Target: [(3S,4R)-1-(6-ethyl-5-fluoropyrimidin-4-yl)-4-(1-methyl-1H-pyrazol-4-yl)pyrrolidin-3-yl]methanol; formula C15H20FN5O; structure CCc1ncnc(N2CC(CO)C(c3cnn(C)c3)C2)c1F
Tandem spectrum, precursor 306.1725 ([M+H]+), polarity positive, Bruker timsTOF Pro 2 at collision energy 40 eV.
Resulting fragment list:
30-100% at m/z 154.0785.
5-30% at m/z 121.0769 135.0924 139.0553 142.0783 306.1735.
0-5% at m/z 94.0657 95.0612 147.0925 153.1030 180.0938 248.1309.
Collision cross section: 175.4
